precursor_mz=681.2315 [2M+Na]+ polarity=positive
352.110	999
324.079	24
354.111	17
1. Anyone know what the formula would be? C17H19N3O2S
2. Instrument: Bruker timsTOF Pro 2
3. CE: stepped 20/40/60 eV
4. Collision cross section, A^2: 252.4
